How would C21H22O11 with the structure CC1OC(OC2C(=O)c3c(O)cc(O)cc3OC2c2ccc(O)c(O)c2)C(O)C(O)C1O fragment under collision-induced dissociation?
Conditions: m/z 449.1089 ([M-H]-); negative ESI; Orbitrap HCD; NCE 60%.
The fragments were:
strong (>30%): 151.003 [C7H3O4-] 152.011 [C7H4O4-] 107.013 [C6H3O2-] 151.039 [C8H7O3-] 125.024 [C6H5O3-] 150.031 [C8H6O3-] 285.039 [C15H9O6-]
medium (5-30%): 65.003 [C4HO-]
